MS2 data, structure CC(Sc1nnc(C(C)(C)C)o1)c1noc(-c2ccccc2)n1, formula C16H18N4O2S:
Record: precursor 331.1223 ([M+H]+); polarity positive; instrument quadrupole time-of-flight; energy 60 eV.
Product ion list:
77.0394 <100>  102.9967 <6>  103.0423 <12>  104.0500 <19>  105.0341 <70>  159.0591 <2>  173.0709 <3>
